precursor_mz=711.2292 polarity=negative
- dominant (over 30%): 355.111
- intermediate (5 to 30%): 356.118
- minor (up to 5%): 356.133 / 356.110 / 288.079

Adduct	[2M-H]-
Neutral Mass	356.1195
Formula	C19H20N2O3S
Instrument	Bruker timsTOF Pro 2
Collision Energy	20 eV
Ccs	253.7
